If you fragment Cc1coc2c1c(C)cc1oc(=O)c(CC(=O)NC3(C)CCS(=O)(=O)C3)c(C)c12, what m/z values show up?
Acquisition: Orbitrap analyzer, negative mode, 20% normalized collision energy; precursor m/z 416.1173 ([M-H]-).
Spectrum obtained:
5-30%	416.117; 174.055; 284.092
above 30% of base peak	241.086
